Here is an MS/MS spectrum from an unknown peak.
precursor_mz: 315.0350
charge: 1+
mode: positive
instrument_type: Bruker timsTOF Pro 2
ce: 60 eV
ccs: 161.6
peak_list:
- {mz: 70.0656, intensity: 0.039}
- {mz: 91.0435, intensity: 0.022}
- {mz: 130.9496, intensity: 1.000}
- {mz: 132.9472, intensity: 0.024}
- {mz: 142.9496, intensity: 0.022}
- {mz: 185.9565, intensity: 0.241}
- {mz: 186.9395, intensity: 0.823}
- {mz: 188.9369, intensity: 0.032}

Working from [M+H]+: M = 315.0350 - 1.0073 = 314.0277 Da.
Allowing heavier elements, C12H15BrN2O3 fits at +3.6 ppm (RDBE 6).
Fragment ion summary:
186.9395 C6H4BrO2+, loss of C6H12N2O
185.9565 C6H5BrNO+, loss of C6H11NO2
130.9496 C4H4Br+, loss of C8H12N2O3
70.0656 C4H8N+, loss of C8H8BrNO3
Fragment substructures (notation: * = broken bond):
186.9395 *C(=O)c1cc(C)c(Br)o1
70.0656 *N1CC(*)(C)C1
All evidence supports C12H15BrN2O3 with the connectivity CC(=O)N1CC(C)(NC(=O)c2cc(C)c(Br)o2)C1.
